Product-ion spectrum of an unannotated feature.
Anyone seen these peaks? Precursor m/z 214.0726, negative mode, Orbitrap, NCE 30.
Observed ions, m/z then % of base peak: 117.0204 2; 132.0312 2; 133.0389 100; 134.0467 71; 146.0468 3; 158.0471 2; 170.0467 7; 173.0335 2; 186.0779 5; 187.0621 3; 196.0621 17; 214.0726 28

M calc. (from [M-H]-): 214.0726 + 1.0073 = 215.0799 Da
Candidate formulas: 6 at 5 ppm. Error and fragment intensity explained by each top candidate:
C5H9F4N5 +2.2 ppm, 52%
C6H14FNO6 -3.0 ppm, 16%
C10H9N5O -3.9 ppm, 100%
Flag: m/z 196.0621 has no C5H9F4N5-derived formula; C10H9N5O gives C10H6N5-.
With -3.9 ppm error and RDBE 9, C10H9N5O fits the fragments better than the alternatives.
Assign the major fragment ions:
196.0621 C10H6N5-, loss of water (H2O)
186.0779 C9H8N5-, loss of carbon monoxide (CO)
134.0467 C5H4N5-, loss of C5H4O; deprotonated adenine
133.0389 C5H3N5-, loss of C5H5O
Annotation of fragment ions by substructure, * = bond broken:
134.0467 *Nc1ncnc2nc[nH]c12
133.0389 *Nc1ncnc2nc[nH]c12
The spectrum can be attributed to kinetin, C10H9N5O, c1coc(CNc2ncnc3nc[nH]c23)c1.
Predicted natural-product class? Alkaloids; Pseudoalkaloids
